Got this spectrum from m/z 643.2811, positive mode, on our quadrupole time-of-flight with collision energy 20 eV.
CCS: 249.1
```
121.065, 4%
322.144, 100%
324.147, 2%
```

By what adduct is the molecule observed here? [2M+H]+
Molecule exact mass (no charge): 321.1365
MolecularFormula: C20H19NO3
Assign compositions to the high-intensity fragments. 322.144 C20H20NO3+; 121.065 C8H9O+
Notes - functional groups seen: amide; methoxy; benzene ring
SMILES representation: COc1ccc2cc(C(=O)NCc3ccccc3OC)ccc2c1
